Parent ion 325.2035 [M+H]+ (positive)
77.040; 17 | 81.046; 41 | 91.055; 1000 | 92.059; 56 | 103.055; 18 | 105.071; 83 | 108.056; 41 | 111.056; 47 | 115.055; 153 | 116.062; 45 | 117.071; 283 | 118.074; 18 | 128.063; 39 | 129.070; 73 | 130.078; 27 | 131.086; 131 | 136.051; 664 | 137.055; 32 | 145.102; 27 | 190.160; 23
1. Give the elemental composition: C19H24N4O
2. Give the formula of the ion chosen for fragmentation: C19H25N4O+
3. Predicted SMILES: Cc1nnccc1NC(=O)N1CCC(CCc2ccccc2)CC1
4. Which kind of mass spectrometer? Bruker timsTOF Pro 2
5. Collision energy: 60 eV
6. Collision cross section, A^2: 190.2
